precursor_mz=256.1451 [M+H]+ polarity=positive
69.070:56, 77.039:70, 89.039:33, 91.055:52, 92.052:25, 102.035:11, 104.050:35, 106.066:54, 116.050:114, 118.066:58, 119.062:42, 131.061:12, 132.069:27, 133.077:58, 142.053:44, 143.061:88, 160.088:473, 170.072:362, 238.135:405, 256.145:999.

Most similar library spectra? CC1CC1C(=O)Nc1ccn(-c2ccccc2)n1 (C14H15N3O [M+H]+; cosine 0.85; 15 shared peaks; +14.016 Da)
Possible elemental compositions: C7H19ClFN7 (+1.5 ppm), C15H17N3O (+2.6 ppm), C7H21N5O3S (+5.1 ppm), C10H17F4N3 (+7.7 ppm), C10H23FNO3P (-8.4 ppm); 11 CHNOPSFCl formulas within 10 ppm
What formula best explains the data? C15H17N3O
Formula, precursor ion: C15H18N3O+
What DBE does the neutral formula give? 9
Write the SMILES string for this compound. O=C(Nc1ccn(-c2ccccc2)n1)C1CCCC1
Instrument: Bruker timsTOF Pro 2
Which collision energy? 20/40/60 eV combined
Collision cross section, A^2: 163.5
